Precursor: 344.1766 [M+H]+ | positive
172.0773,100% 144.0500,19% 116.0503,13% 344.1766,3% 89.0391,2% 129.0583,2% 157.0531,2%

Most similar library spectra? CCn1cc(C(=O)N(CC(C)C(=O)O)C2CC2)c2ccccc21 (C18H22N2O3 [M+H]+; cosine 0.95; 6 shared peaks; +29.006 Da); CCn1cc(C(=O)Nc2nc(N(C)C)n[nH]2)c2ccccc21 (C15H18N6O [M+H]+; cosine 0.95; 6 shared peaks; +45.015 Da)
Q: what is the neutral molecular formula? C22H21N3O
Interpreted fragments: 172.0773 C11H10NO+; 116.0503 C8H6N+
Functional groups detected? amide; nitrile; benzene ring; indole
Structure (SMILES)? CCn1cc(C(=O)N(Cc2ccc(C#N)cc2)C2CC2)c2ccccc21
Instrument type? Bruker timsTOF Pro 2
Which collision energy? 20/40/60 eV combined
CCS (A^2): 188.9
